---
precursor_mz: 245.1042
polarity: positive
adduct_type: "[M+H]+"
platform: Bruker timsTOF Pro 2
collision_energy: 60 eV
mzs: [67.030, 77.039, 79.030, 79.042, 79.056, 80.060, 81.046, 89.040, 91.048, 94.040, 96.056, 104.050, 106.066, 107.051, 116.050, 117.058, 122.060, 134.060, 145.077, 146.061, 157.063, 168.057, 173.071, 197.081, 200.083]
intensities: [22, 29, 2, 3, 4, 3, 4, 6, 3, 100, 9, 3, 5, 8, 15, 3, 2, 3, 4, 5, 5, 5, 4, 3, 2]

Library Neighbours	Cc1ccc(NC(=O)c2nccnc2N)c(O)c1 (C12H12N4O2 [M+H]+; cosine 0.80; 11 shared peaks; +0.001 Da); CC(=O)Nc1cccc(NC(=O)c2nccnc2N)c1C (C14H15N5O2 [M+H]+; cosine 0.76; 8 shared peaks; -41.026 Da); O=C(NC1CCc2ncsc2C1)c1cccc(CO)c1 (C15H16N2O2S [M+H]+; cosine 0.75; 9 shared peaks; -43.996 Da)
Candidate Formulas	C9H13FN4O3 (-1.0 ppm), C10H17N2O3P (-3.1 ppm), C12H12N4O2 (+3.7 ppm), C8H17FO7 (+4.5 ppm), C12H20OS2 (+5.6 ppm); 15 CHNOPSFCl formulas within 10 ppm
Formula	C12H12N4O2
Precursor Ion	C12H13N4O2+
Fragments	168.057 C10H6N3+; 116.050 C8H6N+; 107.051 C7H7O+; 106.066 C7H8N+; 96.056 C4H6N3+; 94.040 C4H4N3+; 89.040 C7H5+; 77.039 C6H5+
Diagnostic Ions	77.039 = phenyl
Groups	amide, phenol, benzene ring
Smiles	C(=O)(Nc1cccc(C)c1O)c1nccnc1N
